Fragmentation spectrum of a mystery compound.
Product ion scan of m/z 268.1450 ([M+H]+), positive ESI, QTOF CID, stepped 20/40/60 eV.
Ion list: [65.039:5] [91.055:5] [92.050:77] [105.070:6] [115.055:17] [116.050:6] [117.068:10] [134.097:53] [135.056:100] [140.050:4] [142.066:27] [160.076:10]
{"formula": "C16H17N3O", "groups": "urea; benzene ring; pyridine", "smiles": "O=C(NCc1ccccn1)N1CCc2ccccc2C1"}
